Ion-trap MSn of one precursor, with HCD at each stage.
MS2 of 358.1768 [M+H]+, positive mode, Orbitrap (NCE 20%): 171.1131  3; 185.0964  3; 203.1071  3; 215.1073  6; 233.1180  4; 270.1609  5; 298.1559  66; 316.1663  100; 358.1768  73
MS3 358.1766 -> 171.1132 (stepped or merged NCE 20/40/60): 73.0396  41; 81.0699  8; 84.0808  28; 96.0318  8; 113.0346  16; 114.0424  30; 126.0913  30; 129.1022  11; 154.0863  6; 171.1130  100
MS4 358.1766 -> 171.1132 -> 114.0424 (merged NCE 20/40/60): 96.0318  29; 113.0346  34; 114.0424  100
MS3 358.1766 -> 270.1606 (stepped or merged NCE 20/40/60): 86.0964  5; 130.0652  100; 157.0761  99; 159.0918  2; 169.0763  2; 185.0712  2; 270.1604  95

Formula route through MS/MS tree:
C19H24N3O4+ -(C11H9NO2)-> C8H15N2O2+ -(C4H9)-> C4H6N2O2+
C19H24N3O4+ -(C3H4O3)-> C16H20N3O+
Question: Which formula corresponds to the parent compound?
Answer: C19H23N3O4
Question: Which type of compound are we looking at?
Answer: Pyrroloindoles
Question: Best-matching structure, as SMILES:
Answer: CC(=O)N1c2ccccc2C2(O)CC3C(=O)NC(CC(C)C)C(=O)N3C12
Question: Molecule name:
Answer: Protubonine A
